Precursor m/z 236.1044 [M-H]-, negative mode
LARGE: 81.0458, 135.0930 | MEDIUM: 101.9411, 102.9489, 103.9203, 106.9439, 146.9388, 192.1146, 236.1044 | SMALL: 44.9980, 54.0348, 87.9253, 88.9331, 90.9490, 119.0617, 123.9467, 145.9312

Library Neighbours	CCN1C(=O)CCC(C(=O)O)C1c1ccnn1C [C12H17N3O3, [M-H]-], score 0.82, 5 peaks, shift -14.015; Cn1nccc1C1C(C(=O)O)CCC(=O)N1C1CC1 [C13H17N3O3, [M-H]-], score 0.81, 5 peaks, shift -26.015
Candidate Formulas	C11H15N3O3 (+1.4 ppm), C9H17F2N3S (+2.3 ppm), C8H16FN3O4 (-3.4 ppm)
Formula	C11H15N3O3
Precursor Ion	C11H14N3O3-
Groups	carboxylic acid; lactam; pyrazole
Smiles	CN1C(=O)CCC(C(=O)O)C1c1ccnn1C
Instrument	Orbitrap ID-X
Collision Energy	NCE 30%
